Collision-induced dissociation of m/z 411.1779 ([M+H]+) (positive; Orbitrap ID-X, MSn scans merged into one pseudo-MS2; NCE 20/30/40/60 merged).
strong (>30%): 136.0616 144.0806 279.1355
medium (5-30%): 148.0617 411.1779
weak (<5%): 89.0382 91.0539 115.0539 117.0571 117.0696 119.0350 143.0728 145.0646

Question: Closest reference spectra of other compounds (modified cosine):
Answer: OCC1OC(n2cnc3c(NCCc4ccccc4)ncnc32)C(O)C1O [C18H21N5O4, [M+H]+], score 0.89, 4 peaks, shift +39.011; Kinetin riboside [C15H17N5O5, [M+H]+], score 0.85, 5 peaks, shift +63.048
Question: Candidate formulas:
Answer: C20H22N6O4 (+0.9 ppm), C19H35ClO3S2 (-2.4 ppm), C14H31N6O2PS2 (+4.6 ppm), C10H20F6N10O (-4.8 ppm); 69 CHNOPSFCl formulas within 5 ppm
Question: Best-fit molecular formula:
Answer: C20H22N6O4
Question: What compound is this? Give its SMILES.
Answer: OCC1OC(n2cnc3c(NCCc4c[nH]c5ccccc45)ncnc32)C(O)C1O
Question: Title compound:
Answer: A2AR-agonist-1
